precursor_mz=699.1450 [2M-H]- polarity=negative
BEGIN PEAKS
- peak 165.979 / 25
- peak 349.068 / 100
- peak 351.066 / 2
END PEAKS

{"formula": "C16H18N2O3S2", "smiles": "C(CC(=O)O)C1CCCCN1C(=O)c1cnc(-c2ccsc2)s1", "instrument": "Bruker timsTOF Pro 2", "collision_energy": "20/40/60 eV combined", "ccs": "248.4"}
